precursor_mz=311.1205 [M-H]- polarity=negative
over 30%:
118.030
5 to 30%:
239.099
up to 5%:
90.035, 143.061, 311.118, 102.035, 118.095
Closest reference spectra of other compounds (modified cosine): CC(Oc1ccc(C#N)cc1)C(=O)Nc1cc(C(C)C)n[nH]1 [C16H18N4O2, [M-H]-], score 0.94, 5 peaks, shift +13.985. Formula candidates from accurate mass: C10H19ClF2N6O (+0.3 ppm), C18H17FN2O2 (+1.2 ppm), C10H18F6N2O2 (+1.7 ppm), C12H22ClFN2O4 (+8.2 ppm), C14H23ClF2O3 (-8.3 ppm); 40 CHNOPSFCl formulas within 10 ppm. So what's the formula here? C18H17FN2O2. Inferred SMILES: CC(Oc1cccc(C#N)c1)C(=O)NC(C)c1ccc(F)cc1. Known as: 2-(3-cyanophenoxy)-N-[1-(4-fluorophenyl)ethyl]propanamide. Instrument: Bruker timsTOF Pro 2. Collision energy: stepped 20/40/60 eV. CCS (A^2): 174.0.
